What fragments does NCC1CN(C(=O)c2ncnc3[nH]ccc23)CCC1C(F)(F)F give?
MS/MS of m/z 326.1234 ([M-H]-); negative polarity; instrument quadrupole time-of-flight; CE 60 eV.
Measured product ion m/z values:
above 30% of base peak at m/z 118.0415 [C6H4N3-].
5-30% at m/z 92.0259,116.0253 [C6H2N3-].
below 5% at m/z 91.0303,117.0335,131.0478.
Ion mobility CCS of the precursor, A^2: 174.4
